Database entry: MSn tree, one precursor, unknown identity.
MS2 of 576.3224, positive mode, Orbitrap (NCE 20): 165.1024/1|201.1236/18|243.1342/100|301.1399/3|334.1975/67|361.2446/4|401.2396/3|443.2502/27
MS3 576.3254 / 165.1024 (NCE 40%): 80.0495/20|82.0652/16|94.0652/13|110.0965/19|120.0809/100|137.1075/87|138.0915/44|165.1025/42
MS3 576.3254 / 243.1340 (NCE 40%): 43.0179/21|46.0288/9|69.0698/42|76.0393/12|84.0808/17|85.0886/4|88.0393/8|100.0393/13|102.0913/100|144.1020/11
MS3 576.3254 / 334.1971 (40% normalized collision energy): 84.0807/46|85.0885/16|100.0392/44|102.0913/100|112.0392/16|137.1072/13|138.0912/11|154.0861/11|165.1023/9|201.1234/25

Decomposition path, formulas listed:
C25H46N5O10+, minus C16H33N3O9 gives C9H13N2O+
C25H46N5O10+, minus C14H27N3O6 gives C11H19N2O4+
C25H46N5O10+, minus C11H18N2O4 gives C14H28N3O6+
Adduct	[M+H]+
Formula	C25H45N5O10
Name	MFO-1
Smiles	CC(=O)N(O)CCCCCNC(=O)CCC(=O)N(O)CCCCCNC(=O)CCC(=O)N(O)CCCCC(=O)O
